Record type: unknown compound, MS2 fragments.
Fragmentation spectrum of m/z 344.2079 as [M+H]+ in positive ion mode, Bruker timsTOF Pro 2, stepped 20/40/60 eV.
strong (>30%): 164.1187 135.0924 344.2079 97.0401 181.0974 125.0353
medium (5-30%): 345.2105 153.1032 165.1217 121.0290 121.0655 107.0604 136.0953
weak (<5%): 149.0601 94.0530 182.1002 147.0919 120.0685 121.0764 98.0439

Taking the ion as [M+H]+, the neutral mass is 344.2079 - 1.0073 = 343.2006 Da.
At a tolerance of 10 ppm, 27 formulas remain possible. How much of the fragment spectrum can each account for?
C18H25N5O2 -0.6 ppm, 94%
C13H26ClN9 +1.9 ppm, 64%
C15H26FN5O3 -3.9 ppm, 94%
C16H30N3O3P -5.4 ppm, 90%
C17H30ClN3O2 -5.9 ppm, 86%
Fragment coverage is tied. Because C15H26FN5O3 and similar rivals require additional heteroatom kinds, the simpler C18H25N5O2 is chosen (-0.6 ppm; RDBE 9).
Given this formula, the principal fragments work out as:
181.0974 C9H13N2O2+, loss of C9H13N3
164.1187 C9H14N3+, loss of C9H12N2O2
153.1032 C8H13N2O+, loss of C10H13N3O
147.0919 C9H11N2+, loss of C9H15N3O2
135.0924 C8H11N2+, loss of C10H15N3O2
125.0353 C5H5N2O2+, loss of C13H21N3
107.0604 C6H7N2+, loss of C12H19N3O2
97.0401 C4H5N2O+, loss of C14H21N3O
94.0530 C5H6N2+, loss of C13H20N3O2
Rough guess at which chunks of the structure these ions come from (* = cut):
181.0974 *C(=O)Cc1cc(=O)n(CC(C)C)[nH]1
164.1187 *N1CCCC(c2ncccn2)C1
153.1032 *Cc1cc(=O)n(CC(C)C)[nH]1
147.0919 *CCCC(C*)c1ncccn1
Match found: C18H25N5O2 / CC(C)Cn1[nH]c(CC(=O)N2CCCC(c3ncccn3)C2)cc1=O
